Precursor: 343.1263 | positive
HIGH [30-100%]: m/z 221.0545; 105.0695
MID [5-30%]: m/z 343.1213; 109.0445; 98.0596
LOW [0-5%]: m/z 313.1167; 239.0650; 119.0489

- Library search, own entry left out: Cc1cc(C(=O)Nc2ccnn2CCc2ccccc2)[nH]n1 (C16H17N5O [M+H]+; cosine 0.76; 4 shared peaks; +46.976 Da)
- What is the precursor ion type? [M+H]+
- Calc. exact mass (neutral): 342.1202
- Molecular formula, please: C19H19FN2OS
- Diagnostic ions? 109.0445 = fluorobenzyl
- Present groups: alcohol; thioether; benzene ring; imidazole; aryl fluoride
- Predicted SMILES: Cc1ccc(Cn2c(CO)cnc2SCc2ccccc2F)cc1
- Instrument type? Orbitrap ID-X
- CE: NCE 30
